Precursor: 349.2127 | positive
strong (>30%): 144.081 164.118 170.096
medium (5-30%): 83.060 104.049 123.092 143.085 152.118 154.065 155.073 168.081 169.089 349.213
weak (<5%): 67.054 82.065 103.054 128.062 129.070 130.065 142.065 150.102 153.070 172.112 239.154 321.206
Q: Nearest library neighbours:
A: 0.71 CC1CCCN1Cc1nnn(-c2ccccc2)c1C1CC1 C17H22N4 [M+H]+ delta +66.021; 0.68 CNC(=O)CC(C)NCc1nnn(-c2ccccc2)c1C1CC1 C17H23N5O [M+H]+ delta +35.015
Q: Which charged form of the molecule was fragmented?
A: [M+H]+
Q: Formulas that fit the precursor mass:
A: C20H24N6 (-2.4 ppm), C22H27F3 (-3.0 ppm), C14H29ClN6O2 (+3.9 ppm), C13H29N6O3P (+4.4 ppm); 14 CHNOPSFCl formulas within 5 ppm
Q: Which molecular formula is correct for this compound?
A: C20H24N6
Q: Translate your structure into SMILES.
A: C1CC(c2nccn2C)CN1Cc1nnn(-c2ccccc2)c1C1CC1
Q: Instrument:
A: Orbitrap ID-X
Q: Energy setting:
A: 30% (normalized)
